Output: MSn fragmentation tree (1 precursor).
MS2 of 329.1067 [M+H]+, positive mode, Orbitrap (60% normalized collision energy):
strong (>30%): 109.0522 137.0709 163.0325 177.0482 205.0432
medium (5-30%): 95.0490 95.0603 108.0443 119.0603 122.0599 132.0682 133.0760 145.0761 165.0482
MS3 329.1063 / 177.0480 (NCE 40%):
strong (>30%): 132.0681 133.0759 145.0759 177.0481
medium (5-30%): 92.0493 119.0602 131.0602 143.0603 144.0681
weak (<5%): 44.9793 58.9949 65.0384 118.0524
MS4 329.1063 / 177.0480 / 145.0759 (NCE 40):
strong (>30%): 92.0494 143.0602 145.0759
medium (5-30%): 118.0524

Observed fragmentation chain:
C16H17N4O2S+, minus C7H8N2O2 gives C9H9N2S+, minus S gives C9H9N2+
Composition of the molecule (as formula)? C16H16N4O2S
Which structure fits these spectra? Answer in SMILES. Cc1ccc(C=NNC(=O)CSc2nc3ccccc3n2C)o1
